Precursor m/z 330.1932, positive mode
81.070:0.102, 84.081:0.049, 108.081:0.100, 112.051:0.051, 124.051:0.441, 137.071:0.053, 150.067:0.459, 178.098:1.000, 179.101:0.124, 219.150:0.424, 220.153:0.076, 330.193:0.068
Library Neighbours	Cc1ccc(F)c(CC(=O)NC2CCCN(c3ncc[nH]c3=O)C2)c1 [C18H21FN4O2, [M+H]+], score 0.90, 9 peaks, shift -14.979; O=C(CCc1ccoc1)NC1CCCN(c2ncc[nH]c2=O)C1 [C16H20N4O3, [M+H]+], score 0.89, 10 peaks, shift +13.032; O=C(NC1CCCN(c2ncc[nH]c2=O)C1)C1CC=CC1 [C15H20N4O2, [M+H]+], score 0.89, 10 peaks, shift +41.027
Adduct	[M+H]+
Neutral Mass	329.1852
Candidate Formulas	C14H24FN5O3 (-1.2 ppm), C17H23N5O2 (+2.3 ppm), C17H31NOS2 (+3.7 ppm), C12H23F4N5O (+6.2 ppm), C11H28ClN5O4 (+8.9 ppm); 27 CHNOPSFCl formulas within 10 ppm
Formula	C17H23N5O2
Rdbe	9
Groups	amide, nitrile, piperidine
Smiles	C1CCCC(C#N)(C(=O)NC2CCCN(c3ncc[nH]c3=O)C2)C1
Name	1-cyano-N-[1-(3-oxo-3,4-dihydropyrazin-2-yl)piperidin-3-yl]cyclohexane-1-carboxamide
Instrument	Bruker timsTOF Pro 2
Collision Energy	40 eV
Ccs	180.5
